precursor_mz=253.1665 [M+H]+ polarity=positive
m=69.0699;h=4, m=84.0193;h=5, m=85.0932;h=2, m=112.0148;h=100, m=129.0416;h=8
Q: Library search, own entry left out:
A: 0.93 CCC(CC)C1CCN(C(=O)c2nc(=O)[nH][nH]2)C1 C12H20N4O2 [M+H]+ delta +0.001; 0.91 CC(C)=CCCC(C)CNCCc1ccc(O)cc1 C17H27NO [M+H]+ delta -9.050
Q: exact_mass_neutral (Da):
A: 252.1586
Q: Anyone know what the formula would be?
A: C12H20N4O2
Q: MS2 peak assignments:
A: 129.0416 C3H5N4O2+; 112.0148 C3H2N3O2+; 84.0193 C2H2N3O+
Q: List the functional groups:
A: amide; long alkyl chain
Q: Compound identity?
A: N-(cyclooctylmethyl)-5-oxo-2,5-dihydro-1H-1,2,4-triazole-3-carboxamide
Q: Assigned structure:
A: O=C(NCC1CCCCCCC1)c1nc(=O)[nH][nH]1
Q: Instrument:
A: Bruker timsTOF Pro 2
Q: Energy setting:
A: 40 eV
Q: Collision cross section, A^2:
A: 164.4
